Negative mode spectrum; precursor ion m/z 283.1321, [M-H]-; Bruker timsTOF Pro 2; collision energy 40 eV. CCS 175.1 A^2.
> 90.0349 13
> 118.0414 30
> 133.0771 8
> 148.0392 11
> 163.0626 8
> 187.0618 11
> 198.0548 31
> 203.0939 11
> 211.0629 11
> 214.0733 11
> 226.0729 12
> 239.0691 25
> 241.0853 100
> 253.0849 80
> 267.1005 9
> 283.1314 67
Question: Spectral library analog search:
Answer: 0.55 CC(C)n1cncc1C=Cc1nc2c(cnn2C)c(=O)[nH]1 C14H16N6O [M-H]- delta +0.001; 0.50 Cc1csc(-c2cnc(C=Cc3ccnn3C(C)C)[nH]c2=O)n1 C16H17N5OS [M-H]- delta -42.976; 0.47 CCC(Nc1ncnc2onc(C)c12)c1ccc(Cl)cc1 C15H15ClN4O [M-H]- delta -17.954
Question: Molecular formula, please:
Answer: C14H16N6O
Question: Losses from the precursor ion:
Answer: C3H6 (propene) to 241.0853
Question: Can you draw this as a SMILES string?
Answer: CCCn1nccc1C=Cc1nc2c(cnn2C)c(=O)[nH]1
Question: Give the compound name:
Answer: 1-methyl-6-[2-(1-propyl-1H-pyrazol-5-yl)ethenyl]-1H,4H,5H-pyrazolo[3,4-d]pyrimidin-4-one
